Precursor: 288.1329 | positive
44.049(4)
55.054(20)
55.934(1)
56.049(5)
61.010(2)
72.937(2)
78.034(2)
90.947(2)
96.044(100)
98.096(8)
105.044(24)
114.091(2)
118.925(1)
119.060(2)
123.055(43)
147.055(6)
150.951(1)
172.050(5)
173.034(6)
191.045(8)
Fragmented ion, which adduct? [M+H]+. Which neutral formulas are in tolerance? C15H20ClF2N (+1.4 ppm), C11H21F3NO2P (-2.0 ppm), C8H22FN5OS2 (+2.2 ppm), C13H16F3N3O (+3.8 ppm), C15H17N3O3 (-4.8 ppm); 14 CHNOPSFCl formulas within 5 ppm. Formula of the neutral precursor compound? C15H17N3O3. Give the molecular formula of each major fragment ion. 173.034 C9H5N2O2+; 172.050 C9H6N3O+; 147.055 C8H7N2O+; 98.096 C6H12N+; 96.044 C5H6NO+; 56.049 C3H6N+; 55.054 C4H7+; 44.049 C2H6N+. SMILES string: O=C(c1cnc2ccccn2c1=O)N(CCO)C1CCC1. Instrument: Orbitrap ID-X. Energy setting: NCE 60%.
